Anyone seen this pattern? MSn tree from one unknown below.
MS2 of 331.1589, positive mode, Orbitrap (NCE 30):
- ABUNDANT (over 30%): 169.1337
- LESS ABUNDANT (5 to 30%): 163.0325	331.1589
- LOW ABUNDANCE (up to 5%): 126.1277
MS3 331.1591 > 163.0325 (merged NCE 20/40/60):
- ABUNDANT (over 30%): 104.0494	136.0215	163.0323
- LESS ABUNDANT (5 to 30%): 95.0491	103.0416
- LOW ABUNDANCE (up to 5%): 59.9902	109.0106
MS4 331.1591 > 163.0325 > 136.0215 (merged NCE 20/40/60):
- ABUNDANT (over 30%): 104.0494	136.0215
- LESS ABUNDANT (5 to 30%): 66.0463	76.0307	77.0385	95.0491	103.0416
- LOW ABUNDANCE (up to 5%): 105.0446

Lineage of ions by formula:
C17H23N4OS+ -(C9H16N2O)-> C8H7N2S+ -(CHN)-> C7H6NS+
{"adduct": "[M+H]+", "formula": "C17H22N4OS", "smiles": "CCN1CCC(CNC(=O)c2nc(-c3ccccc3)ns2)CC1"}
